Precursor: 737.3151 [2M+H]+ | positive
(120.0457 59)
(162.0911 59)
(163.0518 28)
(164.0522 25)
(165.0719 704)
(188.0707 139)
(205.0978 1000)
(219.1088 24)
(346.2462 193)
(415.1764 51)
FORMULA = C21H21FN2O3
FRAGMENTS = 188.0707 C11H10NO2+, 162.0911 C10H12NO+
SMILES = c1cc(NC(=O)C2CC2)ccc1C(=O)NC1CCCOc2c(F)cccc21
INSTRUMENT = Bruker timsTOF Pro 2
COLLISION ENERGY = 60 eV
CCS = 267.8
